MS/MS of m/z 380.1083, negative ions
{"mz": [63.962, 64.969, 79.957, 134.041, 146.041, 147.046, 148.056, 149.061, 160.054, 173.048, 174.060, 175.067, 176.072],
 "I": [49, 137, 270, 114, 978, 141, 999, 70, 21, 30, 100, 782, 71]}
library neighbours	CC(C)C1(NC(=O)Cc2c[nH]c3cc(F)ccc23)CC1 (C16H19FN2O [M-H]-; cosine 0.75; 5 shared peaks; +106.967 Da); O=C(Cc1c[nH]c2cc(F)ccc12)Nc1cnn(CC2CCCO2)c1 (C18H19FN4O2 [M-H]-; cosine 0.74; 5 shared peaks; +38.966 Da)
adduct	[M-H]-
candidate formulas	C17H20FN3O4S (-0.7 ppm), C14H19ClF3N5O2 (-6.2 ppm), C17H23N3O3S2 (-6.6 ppm); 128 CHNOPSFCl formulas within 10 ppm
formula	C17H20FN3O4S
precursor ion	C17H19FN3O4S-
fragments	175.067 C10H8FN2-; 148.056 C9H7FN-; 146.041 C9H5FN-
groups	carboxylic acid, sulfonamide, benzene ring, indole, piperidine, pyrrolidine, aryl fluoride
name	2-({2-azabicyclo[2.2.1]heptane-2-sulfonyl}amino)-3-(6-fluoro-1H-indol-3-yl)propanoic acid
smiles	O=C(O)C(Cc1c[nH]c2cc(F)ccc12)NS(=O)(=O)N1CC2CCC1C2
instrument	Bruker timsTOF Pro 2
collision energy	60 eV
ccs	200.0
